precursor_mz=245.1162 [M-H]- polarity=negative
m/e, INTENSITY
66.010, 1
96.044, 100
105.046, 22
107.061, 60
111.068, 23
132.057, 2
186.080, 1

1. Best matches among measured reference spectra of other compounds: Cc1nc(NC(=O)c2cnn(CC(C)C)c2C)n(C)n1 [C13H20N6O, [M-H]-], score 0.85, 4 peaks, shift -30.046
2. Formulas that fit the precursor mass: C13H17F3O (+1.3 ppm), C11H14N6O (+2.3 ppm), C9H19N4O2P (-4.4 ppm), C10H19ClN4O (-5.1 ppm), C16H16F2 (+6.0 ppm); 12 CHNOPSFCl formulas within 10 ppm
3. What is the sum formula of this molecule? C11H14N6O
4. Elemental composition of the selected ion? C11H13N6O-
5. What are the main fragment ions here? 111.068 C4H7N4-, 107.061 C6H7N2-, 105.046 C6H5N2-
6. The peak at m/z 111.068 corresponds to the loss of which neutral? C7H6N2O
7. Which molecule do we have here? N-(1,3-dimethyl-1H-1,2,4-triazol-5-yl)-1H,4H,5H,6H-cyclopenta[c]pyrazole-3-carboxamide
8. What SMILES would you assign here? Cc1nc(NC(=O)c2n[nH]c3c2CCC3)n(C)n1
9. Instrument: Bruker timsTOF Pro 2
10. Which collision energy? 60 eV
11. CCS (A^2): 161.1
